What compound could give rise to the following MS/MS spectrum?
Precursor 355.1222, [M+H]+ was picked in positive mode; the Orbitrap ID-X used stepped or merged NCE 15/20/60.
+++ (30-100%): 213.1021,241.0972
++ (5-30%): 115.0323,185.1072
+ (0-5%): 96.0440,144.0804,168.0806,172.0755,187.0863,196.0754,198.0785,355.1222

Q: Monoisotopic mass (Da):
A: 354.1150
Q: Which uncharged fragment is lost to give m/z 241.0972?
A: C4H6N2S
Q: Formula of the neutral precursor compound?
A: C18H18N4O2S
Q: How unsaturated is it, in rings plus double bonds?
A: 12
Q: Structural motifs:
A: amide, benzene ring, thiazole
Q: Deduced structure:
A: Cc1ccc(-c2ccc(=O)n(C(C)C(=O)Nc3ncc(C)s3)n2)cc1
